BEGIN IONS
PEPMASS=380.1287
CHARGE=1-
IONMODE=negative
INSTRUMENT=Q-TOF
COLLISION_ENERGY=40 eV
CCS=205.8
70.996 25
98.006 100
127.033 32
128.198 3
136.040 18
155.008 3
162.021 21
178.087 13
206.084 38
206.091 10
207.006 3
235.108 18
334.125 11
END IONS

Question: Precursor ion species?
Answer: [M+HCOO]-
Question: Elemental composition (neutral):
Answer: C16H21N3O3S
Question: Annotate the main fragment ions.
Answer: 334.125 C16H20N3O3S-, 235.108 C12H15N2O3-, 178.087 C10H12NO2-, 127.033 C5H7N2S-, 98.006 C4H4NS-
Question: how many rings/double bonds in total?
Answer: 8
Question: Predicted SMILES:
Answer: CCOc1ccc(CNC(=O)NCc2scnc2C)cc1OC
